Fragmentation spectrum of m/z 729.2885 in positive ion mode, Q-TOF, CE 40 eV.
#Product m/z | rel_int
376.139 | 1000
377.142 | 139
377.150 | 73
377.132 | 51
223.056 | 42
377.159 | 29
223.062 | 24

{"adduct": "[2M+Na]+", "neutral_mass": "353.1488", "formula": "C18H19N5O3", "fragments": "376.139 C18H19N5NaO3+", "smiles": "O=C(Nc1ccn(Cc2ccccn2)n1)NC(CO)c1cccc(O)c1"}
